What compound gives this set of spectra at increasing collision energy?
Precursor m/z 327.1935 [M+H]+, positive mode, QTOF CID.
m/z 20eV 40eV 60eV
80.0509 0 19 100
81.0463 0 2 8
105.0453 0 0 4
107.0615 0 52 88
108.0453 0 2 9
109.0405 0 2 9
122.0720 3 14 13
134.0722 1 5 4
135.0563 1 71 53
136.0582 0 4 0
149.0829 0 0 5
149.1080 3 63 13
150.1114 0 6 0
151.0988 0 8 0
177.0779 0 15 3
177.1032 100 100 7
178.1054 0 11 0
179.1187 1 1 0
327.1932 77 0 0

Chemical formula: C17H22N6O
Please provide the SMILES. O=C(c1cnn(CCC)c1C1CC1)N1CCc2nc(N)ncc2C1
